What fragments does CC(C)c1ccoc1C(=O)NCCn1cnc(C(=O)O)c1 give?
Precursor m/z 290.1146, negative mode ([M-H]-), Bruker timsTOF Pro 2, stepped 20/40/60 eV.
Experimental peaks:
BEGIN PEAKS
* 67.0297[6.0] = C3H3N2-
* 111.0191[100.0]
* 246.1184[8.2]
* 290.1200[3.6] = C14H16N3O4-
END PEAKS
